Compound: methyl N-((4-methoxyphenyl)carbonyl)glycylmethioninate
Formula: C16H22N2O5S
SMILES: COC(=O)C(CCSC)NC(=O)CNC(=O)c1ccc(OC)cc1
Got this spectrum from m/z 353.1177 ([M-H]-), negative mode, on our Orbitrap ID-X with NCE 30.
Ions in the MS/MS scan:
abundant [30-100%]: 150.0548
less abundant [5-30%]: 41.9979 [CNO-], 46.9955 [CH3S-], 102.0340, 229.0965, 277.0996
low abundance [0-5%]: 132.0443, 158.0268, 170.0268
